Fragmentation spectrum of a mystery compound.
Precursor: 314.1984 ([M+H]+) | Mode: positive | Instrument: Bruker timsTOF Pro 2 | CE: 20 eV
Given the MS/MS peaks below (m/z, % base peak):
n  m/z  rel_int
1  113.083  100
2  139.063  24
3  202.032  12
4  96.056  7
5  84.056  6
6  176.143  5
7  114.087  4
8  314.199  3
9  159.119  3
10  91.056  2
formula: C17H23N5O
smiles: Cn1ncnc1CNC(=O)NCC1(Cc2ccccc2)CCC1
name: 3-[(1-benzylcyclobutyl)methyl]-1-[(1-methyl-1H-1,2,4-triazol-5-yl)methyl]urea
